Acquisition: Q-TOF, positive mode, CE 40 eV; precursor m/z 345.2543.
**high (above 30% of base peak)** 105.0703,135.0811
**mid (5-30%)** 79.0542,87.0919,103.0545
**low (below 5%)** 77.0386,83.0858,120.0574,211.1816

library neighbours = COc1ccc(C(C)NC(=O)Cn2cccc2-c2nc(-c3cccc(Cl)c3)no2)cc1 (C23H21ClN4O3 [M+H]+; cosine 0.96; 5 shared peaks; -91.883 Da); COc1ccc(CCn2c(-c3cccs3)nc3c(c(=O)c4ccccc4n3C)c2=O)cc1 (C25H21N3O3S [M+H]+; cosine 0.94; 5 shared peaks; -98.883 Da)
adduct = [M+H]+
candidate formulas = C21H32N2O2 (+1.9 ppm), C19H37O3P (-2.9 ppm), C14H29FN8O (+6.4 ppm), C16H30F2N6 (-8.7 ppm); 15 CHNOPSFCl formulas within 10 ppm
formula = C21H32N2O2
fragments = 135.0811 C9H11O+; 105.0703 C8H9+; 87.0919 C4H11N2+
diagnostic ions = 77.0386 = phenyl
smiles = N1(C(=O)CC(C)(C)C2CC2)CCN(C(C)c2ccccc2OC)CC1
